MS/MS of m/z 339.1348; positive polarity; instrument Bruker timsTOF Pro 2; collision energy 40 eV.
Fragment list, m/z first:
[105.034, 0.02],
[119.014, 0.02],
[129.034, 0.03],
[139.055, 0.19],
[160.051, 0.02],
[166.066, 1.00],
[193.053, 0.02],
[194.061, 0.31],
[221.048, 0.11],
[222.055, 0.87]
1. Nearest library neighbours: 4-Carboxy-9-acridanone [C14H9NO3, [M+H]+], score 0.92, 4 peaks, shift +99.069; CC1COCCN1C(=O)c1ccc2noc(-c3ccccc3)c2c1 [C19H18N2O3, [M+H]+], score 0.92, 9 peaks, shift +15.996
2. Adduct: [M+H]+
3. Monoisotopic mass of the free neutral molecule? 338.1267
4. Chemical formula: C19H18N2O4
5. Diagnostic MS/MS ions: 105.034 = benzoyl
6. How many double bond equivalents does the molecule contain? 12
7. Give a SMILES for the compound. O=C(NCC1COCCO1)c1ccc2noc(-c3ccccc3)c2c1
